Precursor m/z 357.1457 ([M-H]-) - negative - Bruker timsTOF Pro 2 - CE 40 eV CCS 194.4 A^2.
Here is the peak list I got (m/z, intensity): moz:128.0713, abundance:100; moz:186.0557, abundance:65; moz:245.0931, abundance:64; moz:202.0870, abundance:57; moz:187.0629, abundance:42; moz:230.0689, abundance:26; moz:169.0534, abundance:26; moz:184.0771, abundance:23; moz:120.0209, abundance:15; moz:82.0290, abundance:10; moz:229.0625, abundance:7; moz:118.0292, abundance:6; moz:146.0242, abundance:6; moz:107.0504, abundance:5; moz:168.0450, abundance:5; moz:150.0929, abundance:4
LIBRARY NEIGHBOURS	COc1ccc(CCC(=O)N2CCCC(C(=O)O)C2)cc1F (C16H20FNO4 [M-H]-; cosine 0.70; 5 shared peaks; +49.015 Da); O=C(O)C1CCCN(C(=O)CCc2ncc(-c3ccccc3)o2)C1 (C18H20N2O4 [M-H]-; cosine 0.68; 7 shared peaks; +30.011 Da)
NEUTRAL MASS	358.1529
CANDIDATE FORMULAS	C19H22N2O5 (+0.3 ppm), C16H26ClF3O3 (+2.0 ppm), C14H25F3N2O3S (-2.3 ppm), C13H23N6O4P (+3.2 ppm); 76 CHNOPSFCl formulas within 10 ppm
FORMULA	C19H22N2O5
FRAGMENTS	245.0931 C13H13N2O3-; 186.0557 C11H8NO2-; 128.0713 C6H10NO2-
SMILES	O=C(O)C1(C)CCN(C(=O)CCc2ncc(-c3ccc(OC)cc3)o2)C1
NAME	1-{3-[5-(4-methoxyphenyl)-1,3-oxazol-2-yl]propanoyl}-3-methylpyrrolidine-3-carboxylic acid
